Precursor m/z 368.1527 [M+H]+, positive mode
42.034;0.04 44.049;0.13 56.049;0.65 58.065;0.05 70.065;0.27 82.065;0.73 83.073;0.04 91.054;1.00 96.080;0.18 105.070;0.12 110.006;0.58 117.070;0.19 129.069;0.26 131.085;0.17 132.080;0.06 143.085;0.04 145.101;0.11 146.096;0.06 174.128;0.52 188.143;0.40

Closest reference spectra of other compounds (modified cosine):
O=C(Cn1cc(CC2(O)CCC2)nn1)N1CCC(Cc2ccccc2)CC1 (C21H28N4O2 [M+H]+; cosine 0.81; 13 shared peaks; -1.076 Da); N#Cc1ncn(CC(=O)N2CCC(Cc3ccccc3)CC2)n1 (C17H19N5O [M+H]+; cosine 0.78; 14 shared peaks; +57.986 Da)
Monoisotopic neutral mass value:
367.1467
Anyone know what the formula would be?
C19H21N5OS
Indicative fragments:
91.054 = benzyl/tropylium
SMILES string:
O=C(Cn1nnnc1-c1ccsc1)N1CCC(Cc2ccccc2)CC1
MS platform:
Orbitrap ID-X
Which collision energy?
60% (normalized)
